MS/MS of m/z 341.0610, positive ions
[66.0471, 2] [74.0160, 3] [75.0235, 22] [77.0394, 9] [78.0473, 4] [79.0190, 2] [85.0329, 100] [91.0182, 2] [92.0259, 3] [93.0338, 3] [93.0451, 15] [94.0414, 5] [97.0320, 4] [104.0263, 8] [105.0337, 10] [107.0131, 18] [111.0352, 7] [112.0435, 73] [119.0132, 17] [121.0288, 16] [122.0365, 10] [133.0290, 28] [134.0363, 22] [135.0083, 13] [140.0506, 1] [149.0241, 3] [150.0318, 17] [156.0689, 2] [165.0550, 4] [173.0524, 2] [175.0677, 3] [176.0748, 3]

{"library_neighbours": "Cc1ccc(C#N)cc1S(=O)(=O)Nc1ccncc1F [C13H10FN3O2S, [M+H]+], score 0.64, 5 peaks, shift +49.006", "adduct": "[M+H]+", "neutral_mass": "340.0529", "candidate_formulas": "C14H13FN2O5S (+2.4 ppm), C9H16N4O6S2 (+7.6 ppm), C10H6F6N6O (+8.8 ppm); 120 CHNOPSFCl formulas within 10 ppm", "formula": "C14H13FN2O5S", "smiles": "c1(NS(=O)(=O)c2ccc(C(=O)OC)c(OC)c2)ccncc1F", "instrument": "Bruker timsTOF Pro 2", "collision_energy": "60 eV", "ccs": "182.9"}
